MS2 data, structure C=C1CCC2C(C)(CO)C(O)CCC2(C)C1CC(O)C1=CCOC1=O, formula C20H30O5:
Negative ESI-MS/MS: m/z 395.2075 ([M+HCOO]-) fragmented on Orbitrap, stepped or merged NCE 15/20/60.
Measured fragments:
44.9978 (65, CHO2-), 83.0135 (3, C4H3O2-), 255.1742 (4, C18H23O-), 301.1791 (2, C19H25O3-), 303.1945 (3, C19H27O3-), 331.1895 (36, C20H27O4-), 349.1995 (100, C20H29O5-)
